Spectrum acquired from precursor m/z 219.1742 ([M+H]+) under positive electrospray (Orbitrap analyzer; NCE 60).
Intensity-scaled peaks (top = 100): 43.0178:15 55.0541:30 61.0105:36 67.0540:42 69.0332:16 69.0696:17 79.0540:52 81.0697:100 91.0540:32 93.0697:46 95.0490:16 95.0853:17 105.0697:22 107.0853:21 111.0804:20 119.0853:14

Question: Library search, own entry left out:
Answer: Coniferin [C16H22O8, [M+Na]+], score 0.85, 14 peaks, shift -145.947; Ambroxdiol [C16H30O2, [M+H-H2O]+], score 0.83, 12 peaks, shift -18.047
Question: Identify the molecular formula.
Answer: C15H22O
Question: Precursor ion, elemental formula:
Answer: C15H23O+
Question: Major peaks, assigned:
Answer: 107.0853 C8H11+; 105.0697 C8H9+; 93.0697 C7H9+; 91.0540 C7H7+; 81.0697 C6H9+; 79.0540 C6H7+; 67.0540 C5H7+; 55.0541 C4H7+
Question: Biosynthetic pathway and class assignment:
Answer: Terpenoids; Sesquiterpenoids; Eremophilane sesquiterpenoids
Question: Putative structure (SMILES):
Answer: C=C(C)C1CCC2=CC(=O)CC(C)C2(C)C1
Question: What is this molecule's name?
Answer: Nootkatone
Question: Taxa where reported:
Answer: Cyperus rotundus, Citrus maxima, Alpinia oxyphylla, Juniperus communis and others
